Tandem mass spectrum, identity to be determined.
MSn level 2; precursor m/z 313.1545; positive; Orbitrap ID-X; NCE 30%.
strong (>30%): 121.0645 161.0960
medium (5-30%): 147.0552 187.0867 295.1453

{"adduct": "[M+H]+", "neutral_mass": "312.1474", "precursor_ion": "C18H21N2O3+", "fragments": "295.1453 C18H19N2O2+, 161.0960 C11H13O+, 121.0645 C8H9O+", "neutral_losses": "H2O (water) to 295.1453", "diagnostic_ions": "121.0645 = methoxybenzyl", "formula": "C18H20N2O3", "rdbe": "10", "groups": "alcohol, methoxy, benzene ring", "smiles": "COc1ccc(CC(C)(O)CNc2nc3ccccc3o2)cc1"}
